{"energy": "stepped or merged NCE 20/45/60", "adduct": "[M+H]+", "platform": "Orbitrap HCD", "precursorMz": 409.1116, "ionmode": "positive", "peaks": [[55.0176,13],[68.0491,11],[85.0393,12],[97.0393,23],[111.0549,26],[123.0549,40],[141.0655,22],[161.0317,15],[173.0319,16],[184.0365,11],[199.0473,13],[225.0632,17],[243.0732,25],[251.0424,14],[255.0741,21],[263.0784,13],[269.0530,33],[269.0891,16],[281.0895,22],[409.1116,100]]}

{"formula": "C18H15F3N4O4", "smiles": "O=C1C=CN(c2c(F)cc(N3CC(CNc4ccon4)OC3=O)c(F)c2F)CC1", "name": "Contezolid"}
